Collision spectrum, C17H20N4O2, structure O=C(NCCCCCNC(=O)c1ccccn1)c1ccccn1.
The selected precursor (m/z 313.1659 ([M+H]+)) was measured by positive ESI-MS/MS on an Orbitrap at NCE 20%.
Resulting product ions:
# intense [above 30% of base peak]
191.1178; 313.1658
# moderate [5-30%]
135.0553; 295.1554
# faint [below 5%]
123.0553; 190.1340
